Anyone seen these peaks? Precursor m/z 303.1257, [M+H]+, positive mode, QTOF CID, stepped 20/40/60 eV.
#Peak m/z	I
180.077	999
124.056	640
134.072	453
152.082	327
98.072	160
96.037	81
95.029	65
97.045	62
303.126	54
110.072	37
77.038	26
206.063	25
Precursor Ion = C15H16FN4O2+
Diagnostic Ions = 77.038 = phenyl
Formula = C15H15FN4O2
Rdbe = 10
Smiles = Cc1cc(NC(=O)C2CC(=O)N(c3ccc(F)cc3)C2)[nH]n1
Name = 1-(4-fluorophenyl)-N-(3-methyl-1H-pyrazol-5-yl)-5-oxopyrrolidine-3-carboxamide
